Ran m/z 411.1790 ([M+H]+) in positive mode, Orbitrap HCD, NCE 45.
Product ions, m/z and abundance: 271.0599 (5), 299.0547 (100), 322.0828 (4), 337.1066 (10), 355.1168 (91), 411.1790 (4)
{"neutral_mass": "410.1729", "formula": "C24H26O6", "class": "Organoheterocyclic compounds > Benzopyrans", "name": "3-isomangostin", "smiles": "COc1c(O)cc2oc3cc4c(c(O)c3c(=O)c2c1CC=C(C)C)CCC(C)(C)O4", "main_genus": "Garcinia"}
